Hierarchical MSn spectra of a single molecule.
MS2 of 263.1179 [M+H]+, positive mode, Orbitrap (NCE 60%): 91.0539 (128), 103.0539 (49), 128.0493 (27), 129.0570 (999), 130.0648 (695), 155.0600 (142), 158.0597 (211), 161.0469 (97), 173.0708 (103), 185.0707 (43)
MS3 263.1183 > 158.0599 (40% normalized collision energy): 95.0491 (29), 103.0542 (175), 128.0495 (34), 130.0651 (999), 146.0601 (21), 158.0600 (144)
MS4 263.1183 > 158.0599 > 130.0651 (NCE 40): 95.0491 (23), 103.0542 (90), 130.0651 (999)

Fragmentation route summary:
C17H15N2O+ -(C7H7N)-> C10H8NO+ -(CO)-> C9H8N+
FORMULA: C17H14N2O
SMILES: O=C(NCc1ccccc1)c1ccc2ncccc2c1
NAME: N-benzylquinoline-6-carboxamide
